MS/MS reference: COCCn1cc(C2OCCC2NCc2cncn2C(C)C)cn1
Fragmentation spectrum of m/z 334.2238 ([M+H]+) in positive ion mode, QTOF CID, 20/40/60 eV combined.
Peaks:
minor, 0-5%: 109.0768	119.0616	123.0926	162.1022	195.1136	262.1662	274.1675
intermediate, 5-30%: 69.0448	81.0448	111.0925	139.0872	167.0818	182.1294	194.1290	212.1396
dominant, 30-100%: 334.2247
Collision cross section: 173.9
